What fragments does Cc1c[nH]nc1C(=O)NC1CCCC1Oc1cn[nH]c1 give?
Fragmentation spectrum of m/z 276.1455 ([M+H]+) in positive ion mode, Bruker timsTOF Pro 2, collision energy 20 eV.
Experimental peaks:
strong (>30%): 84.081 109.040 192.114 276.146
medium (5-30%): 126.067 151.087 168.114 175.087
